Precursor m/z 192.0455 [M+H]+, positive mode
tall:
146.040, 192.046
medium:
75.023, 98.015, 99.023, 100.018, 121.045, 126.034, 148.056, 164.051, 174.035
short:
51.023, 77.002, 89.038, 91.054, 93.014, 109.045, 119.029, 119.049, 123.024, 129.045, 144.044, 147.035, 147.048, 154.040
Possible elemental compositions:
C10H6FNO2 (-0.2 ppm), C5H7ClFN5 (+4.3 ppm)
What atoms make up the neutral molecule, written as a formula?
C10H6FNO2
Major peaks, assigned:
174.035 C10H5FNO+; 148.056 C9H7FN+; 146.040 C9H5FN+
Structure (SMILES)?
O=C(O)c1ccc(F)c2ccncc12
Instrument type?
Orbitrap ID-X, MSn scans merged into one pseudo-MS2
CE:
stepped or merged NCE 20/40/60
